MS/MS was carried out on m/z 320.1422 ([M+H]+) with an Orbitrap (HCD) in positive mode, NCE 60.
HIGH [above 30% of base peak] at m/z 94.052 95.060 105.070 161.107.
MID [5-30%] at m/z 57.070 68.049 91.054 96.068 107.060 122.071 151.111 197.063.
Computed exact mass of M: 319.1354
Formula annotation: C16H21N3O2S
Key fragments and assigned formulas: 197.063 C10H13O2S+, 122.071 C6H8N3+, 96.068 C5H8N2+, 95.060 C5H7N2+, 94.052 C5H6N2+
Proposed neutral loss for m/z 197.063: C6H9N3
Functional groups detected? sulfonamide, benzene ring, imidazole
Deduced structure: C1Cc2nc[nH]c2CN1S(=O)(=O)c1ccc(C(C)(C)C)cc1
